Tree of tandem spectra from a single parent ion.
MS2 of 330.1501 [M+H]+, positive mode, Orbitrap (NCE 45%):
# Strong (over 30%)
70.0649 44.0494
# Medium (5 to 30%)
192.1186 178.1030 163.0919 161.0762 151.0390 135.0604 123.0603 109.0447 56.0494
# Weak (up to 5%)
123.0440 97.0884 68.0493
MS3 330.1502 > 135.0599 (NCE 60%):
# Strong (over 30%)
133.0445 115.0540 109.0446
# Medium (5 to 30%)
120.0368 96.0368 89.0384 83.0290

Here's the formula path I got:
C19H21FNO3+ -(C10H13NO3)-> C9H8F+
1. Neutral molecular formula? C19H20FNO3
2. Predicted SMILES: Fc1ccc(C2CCNCC2COc2ccc3c(c2)OCO3)cc1
3. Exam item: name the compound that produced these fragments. paroxetine
